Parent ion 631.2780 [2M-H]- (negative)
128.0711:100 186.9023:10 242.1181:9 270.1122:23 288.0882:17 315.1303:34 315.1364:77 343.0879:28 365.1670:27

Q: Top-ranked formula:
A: C17H20N2O4
Q: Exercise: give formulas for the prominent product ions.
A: 315.1364 C17H19N2O4-; 270.1122 C16H16NO3-; 128.0711 C6H10NO2-
Q: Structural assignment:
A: COc1ccc2[nH]cc(CC(=O)N3CCCCC3C(=O)O)c2c1
Q: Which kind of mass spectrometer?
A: Bruker timsTOF Pro 2
Q: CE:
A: 40 eV
Q: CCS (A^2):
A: 244.1
